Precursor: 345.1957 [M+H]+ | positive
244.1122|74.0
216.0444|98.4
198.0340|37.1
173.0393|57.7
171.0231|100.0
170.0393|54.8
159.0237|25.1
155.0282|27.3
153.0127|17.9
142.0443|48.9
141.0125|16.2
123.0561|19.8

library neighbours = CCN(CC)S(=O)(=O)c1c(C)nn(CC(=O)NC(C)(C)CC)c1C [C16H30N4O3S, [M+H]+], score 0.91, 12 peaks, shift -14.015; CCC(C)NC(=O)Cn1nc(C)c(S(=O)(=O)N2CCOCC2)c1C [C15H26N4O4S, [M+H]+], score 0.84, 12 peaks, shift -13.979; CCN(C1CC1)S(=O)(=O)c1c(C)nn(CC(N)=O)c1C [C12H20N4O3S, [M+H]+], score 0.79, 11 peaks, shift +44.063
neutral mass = 344.1882
formula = C15H28N4O3S
fragments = 244.1122 C10H18N3O2S+, 170.0393 C6H8N3OS+, 155.0282 C6H7N2OS+, 153.0127 C6H5N2OS+, 141.0125 C5H5N2OS+
rdbe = 4
groups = amide, sulfonamide, pyrazole
smiles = CCN(CC)S(=O)(=O)c1c(C)nn(CC(=O)NC(C)(C)C)c1C
instrument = Bruker timsTOF Pro 2
collision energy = 40 eV
ccs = 187.9
